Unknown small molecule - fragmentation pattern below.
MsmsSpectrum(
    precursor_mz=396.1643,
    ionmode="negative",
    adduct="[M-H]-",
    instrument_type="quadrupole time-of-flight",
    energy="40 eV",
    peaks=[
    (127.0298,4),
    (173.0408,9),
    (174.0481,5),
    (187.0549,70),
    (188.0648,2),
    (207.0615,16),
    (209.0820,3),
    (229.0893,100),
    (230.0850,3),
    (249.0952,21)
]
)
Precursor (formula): C21H20F2N5O-. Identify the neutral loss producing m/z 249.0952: C9H9NO. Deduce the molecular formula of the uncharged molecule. C21H21F2N5O. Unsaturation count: 13. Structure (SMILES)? O=C(NCCc1ccccc1)N1CCn2c(Cc3cccc(F)c3F)nnc2C1.
